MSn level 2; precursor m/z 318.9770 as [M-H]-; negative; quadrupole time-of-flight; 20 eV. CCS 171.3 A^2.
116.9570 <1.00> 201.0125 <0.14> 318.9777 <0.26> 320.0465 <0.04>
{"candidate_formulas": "C14H9ClN2OS2 (-0.6 ppm), C7H6ClF4N4O2P (-3.2 ppm), C12H10Cl2O6 (-3.6 ppm), C10H9Cl2F3O4 (+4.0 ppm), C7H7ClF2N2O8 (-5.1 ppm); 91 CHNOPSFCl formulas within 10 ppm", "formula": "C14H9ClN2OS2", "fragments": "201.0125 C10H5N2OS-, 116.9570 C4H2ClS-", "smiles": "O=C(Nc1ccc(-c2nccs2)cc1)c1sccc1Cl"}
